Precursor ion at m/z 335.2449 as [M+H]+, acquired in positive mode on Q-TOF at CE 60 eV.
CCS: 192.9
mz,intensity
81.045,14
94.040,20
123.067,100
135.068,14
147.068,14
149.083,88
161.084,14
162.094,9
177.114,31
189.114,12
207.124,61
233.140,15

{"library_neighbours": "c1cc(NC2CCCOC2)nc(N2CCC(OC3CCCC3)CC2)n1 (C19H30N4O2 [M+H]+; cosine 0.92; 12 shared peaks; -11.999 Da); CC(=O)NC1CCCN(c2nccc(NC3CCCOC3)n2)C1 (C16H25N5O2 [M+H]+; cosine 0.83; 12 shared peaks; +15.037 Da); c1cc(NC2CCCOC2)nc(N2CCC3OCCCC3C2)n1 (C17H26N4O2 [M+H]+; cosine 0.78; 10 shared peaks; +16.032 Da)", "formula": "C18H30N4O2", "fragments": "177.114 C9H13N4+, 149.083 C7H9N4+, 123.067 C5H7N4+", "groups": "piperidine, pyrimidine", "smiles": "CC(C)COC1CCN(c2nccc(NC3CCCOC3)n2)CC1"}
